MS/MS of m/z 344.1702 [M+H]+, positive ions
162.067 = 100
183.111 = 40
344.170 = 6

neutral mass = 343.1620
formula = C15H20F3N5O
fragments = 183.111 C7H14F3N2+; 162.067 C8H8N3O+
groups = tertiary amine, urea, piperazine, pyrimidine, trifluoromethyl
smiles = CC1CN(C(=O)Nc2cnc(C3CC3)nc2)CCN1CC(F)(F)F
name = N-(2-cyclopropylpyrimidin-5-yl)-3-methyl-4-(2,2,2-trifluoroethyl)piperazine-1-carboxamide
instrument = Bruker timsTOF Pro 2
collision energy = 20 eV
ccs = 185.9
